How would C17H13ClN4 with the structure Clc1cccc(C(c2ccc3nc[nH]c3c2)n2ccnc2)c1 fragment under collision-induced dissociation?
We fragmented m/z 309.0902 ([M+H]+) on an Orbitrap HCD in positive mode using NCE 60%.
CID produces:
241.0529;0.05 [C14H10ClN2+]|240.0451;0.02 [C14H9ClN2+]|206.0839;1.00 [C14H10N2+]|205.0762;0.74 [C14H9N2+]|179.0731;0.05|152.0622;0.02
